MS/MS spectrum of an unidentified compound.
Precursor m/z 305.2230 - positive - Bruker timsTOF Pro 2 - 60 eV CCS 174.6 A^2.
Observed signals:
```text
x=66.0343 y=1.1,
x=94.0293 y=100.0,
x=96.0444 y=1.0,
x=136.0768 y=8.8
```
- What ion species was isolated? [M+H]+
- Interpreted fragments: 136.0768 C8H10NO+, 94.0293 C5H4NO+
- Ion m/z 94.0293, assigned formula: C5H4NO+
- Deduce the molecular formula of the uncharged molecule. C18H28N2O2
- Title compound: 2-{1-[1-(propan-2-yl)-1H-pyrrole-2-carbonyl]pyrrolidin-2-yl}cyclohexan-1-ol
- Enter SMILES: CC(C)n1cccc1C(=O)N1CCCC1C1CCCCC1O
